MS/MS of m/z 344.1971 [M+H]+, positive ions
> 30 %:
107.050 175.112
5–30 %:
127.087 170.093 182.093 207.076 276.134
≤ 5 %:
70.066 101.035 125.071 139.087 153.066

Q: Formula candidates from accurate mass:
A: C19H25N3O3 (+0.7 ppm), C17H27F2N3S (+1.3 ppm), C13H31Cl2N5O (-2.2 ppm); 39 CHNOPSFCl formulas within 10 ppm
Q: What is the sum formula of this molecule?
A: C19H25N3O3
Q: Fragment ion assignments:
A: 207.076 C10H11N2O3+; 175.112 C12H15O+; 107.050 C7H7O+
Q: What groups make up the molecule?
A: lactam; urea; benzene ring
Q: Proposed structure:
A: C1CC1N1CN(C(=O)NCc2ccccc2OC2CCCC2)CC1=O
Q: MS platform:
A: Bruker timsTOF Pro 2
Q: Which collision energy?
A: 20 eV
Q: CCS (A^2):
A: 281.5
